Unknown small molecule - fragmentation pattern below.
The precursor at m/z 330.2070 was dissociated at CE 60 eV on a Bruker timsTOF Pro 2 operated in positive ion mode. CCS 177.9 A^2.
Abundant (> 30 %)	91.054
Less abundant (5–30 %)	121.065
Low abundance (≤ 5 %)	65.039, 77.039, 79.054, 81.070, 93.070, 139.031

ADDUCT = [M+H]+
PRECURSOR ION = C20H28NO3+
DIAGNOSTIC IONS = 91.054 = benzyl/tropylium, 77.039 = phenyl
FORMULA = C20H27NO3
SMILES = COc1ccccc1CN(CC1CCCO1)C(=O)C1C2CCCC21
